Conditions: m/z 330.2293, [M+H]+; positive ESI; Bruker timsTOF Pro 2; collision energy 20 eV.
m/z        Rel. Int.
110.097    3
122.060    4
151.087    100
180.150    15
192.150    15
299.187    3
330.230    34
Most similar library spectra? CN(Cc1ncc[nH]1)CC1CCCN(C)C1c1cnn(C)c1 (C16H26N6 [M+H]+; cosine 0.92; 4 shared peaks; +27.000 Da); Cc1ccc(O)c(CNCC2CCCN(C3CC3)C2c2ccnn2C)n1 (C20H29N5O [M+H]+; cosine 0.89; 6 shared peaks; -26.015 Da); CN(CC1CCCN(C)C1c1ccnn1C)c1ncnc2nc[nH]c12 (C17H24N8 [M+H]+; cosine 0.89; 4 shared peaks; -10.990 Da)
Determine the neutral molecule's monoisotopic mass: 329.2216
Candidate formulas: C18H27N5O (+1.4 ppm), C15H28FN5O2 (-2.1 ppm), C17H32ClN3O (-4.2 ppm), C13H27F4N5 (+5.4 ppm), C17H31NO5 (+5.5 ppm); 11 CHNOPSFCl formulas within 10 ppm
Chemical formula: C18H27N5O
Major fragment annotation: 299.187 C17H23N4O+, 192.150 C11H18N3+, 180.150 C10H18N3+, 151.087 C8H11N2O+, 122.060 C7H8NO+
List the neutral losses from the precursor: CH5N (methylamine) to 299.187
Predicted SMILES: COc1cccc(CNCC2CCCN(C)C2c2ccnn2C)n1
